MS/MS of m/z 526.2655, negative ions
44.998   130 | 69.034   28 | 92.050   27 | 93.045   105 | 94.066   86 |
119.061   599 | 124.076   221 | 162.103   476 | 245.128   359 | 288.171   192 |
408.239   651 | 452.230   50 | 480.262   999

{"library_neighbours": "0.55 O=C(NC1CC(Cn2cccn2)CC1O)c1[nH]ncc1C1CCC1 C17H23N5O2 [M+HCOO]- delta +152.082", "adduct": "[M+HCOO]-", "formula": "C26H35N5O4", "fragments": "288.171 C16H22N3O2-; 245.128 C14H17N2O2-; 162.103 C9H12N3-; 124.076 C7H10NO-; 119.061 C7H7N2-", "rdbe": "12", "groups": "ester; amide; pyridine; piperidine; piperazine", "smiles": "CCOC(=O)c1[nH]c(C)c(C(=O)N2CCC(CC(=O)N3CCN(c4ccccn4)CC3)CC2)c1C", "instrument": "Orbitrap ID-X", "collision_energy": "merged NCE 15/20/60"}
